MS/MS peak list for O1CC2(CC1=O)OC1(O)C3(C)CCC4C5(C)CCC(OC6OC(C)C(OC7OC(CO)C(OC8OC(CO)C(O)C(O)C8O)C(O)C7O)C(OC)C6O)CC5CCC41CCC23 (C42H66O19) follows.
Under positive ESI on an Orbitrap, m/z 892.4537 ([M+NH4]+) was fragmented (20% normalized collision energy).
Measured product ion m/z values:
strong (>30%): 85.028 [C4H5O2+] 129.054 [C6H9O3+] 373.238 [C23H33O4+]
medium (5-30%): 77.059 [C3H9O2+] 99.044 [C5H7O2+] 111.044 117.054 [C5H9O3+] 127.039 [C6H7O3+] 143.070 145.049 [C6H9O4+] 161.080 163.060 [C6H11O5+] 255.086 273.097 323.134 391.248 [C23H35O5+]
